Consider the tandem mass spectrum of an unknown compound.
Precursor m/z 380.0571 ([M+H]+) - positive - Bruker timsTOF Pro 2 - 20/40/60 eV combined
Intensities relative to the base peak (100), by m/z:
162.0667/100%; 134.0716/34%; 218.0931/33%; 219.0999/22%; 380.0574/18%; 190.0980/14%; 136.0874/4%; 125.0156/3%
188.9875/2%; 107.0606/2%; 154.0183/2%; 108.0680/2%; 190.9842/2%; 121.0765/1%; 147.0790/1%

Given [M+H]+, one obtains M = 380.0571 - 1.0073 = 379.0498 Da.
Note: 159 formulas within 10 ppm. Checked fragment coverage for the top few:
C13H10FN7O4S -0.2 ppm, 100%
C11H12F3N7OS2 +0.4 ppm, 100%
C12H12ClF2N5O5 +0.8 ppm, 100%
C14H16Cl2FN3O4 -1.0 ppm, 100%
C17H15Cl2N3O3 +2.0 ppm, 100%
Rather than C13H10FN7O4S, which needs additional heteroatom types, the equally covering C17H15Cl2N3O3 is selected (+2.0 ppm, RDBE 11).
MS2 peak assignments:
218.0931 C11H12N3O2+, loss of C6H4Cl2O
190.0980 C10H12N3O+, loss of C7H4Cl2O2
162.0667 C8H8N3O+, loss of C9H8Cl2O2
136.0874 C7H10N3+, loss of C10H6Cl2O3
134.0716 C7H8N3+, loss of C10H8Cl2O3
These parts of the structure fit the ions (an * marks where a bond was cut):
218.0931 *C(C)C(=O)N1CC(=O)Nc2c(C)ccnc21
162.0667 *N1CC(=O)Nc2c(C)ccnc21
Output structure Cc1ccnc2c1NC(=O)CN2C(=O)C(C)Oc1cccc(Cl)c1Cl, formula C17H15Cl2N3O3.
